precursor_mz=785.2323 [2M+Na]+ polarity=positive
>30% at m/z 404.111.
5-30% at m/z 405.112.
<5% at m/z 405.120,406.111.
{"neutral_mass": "381.1212", "formula": "C21H19NO6", "fragments": "404.111 C21H19NNaO6+", "instrument": "Bruker timsTOF Pro 2", "collision_energy": "20 eV", "ccs": "270.2"}
